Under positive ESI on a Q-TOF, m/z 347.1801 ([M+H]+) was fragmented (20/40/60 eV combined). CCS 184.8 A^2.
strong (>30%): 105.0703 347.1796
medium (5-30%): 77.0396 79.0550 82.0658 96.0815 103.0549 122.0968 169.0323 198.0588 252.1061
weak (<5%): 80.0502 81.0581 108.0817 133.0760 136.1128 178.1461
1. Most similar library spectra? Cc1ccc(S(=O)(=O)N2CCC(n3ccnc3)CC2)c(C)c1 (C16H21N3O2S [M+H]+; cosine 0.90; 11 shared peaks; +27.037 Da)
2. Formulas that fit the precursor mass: C17H31O3PS (-1.0 ppm), C13H25F3N2O5 (+3.7 ppm), C19H26N2O2S (+3.8 ppm), C16H27F5S (-7.3 ppm), C10H25F2N6O3P (+9.9 ppm); 54 CHNOPSFCl formulas within 10 ppm
3. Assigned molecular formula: C19H26N2O2S
4. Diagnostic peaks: 77.0396 = phenyl
5. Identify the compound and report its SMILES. Cc1ccc(S(=O)(=O)N2CCC(n3c(C)ccc3C)CC2)c(C)c1
